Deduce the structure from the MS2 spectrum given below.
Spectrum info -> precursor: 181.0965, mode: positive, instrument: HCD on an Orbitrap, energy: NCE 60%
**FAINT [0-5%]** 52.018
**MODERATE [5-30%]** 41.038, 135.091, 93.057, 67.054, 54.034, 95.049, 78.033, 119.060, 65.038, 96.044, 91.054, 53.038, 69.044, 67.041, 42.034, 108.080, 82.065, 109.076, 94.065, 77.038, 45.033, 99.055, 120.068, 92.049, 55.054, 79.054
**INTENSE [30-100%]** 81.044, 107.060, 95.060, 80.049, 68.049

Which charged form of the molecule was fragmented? [M+H]+. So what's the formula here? C9H12N2O2. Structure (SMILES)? CC(C(=O)O)n1ccc(C2CC2)n1.
